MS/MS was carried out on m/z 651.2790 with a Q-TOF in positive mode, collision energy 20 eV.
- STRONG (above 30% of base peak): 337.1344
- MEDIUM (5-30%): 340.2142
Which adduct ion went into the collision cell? [2M+Na]+
Best-fit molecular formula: C15H20F2N2O3
Which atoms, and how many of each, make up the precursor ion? C30H40F4N4NaO6+
Number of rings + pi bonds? 6
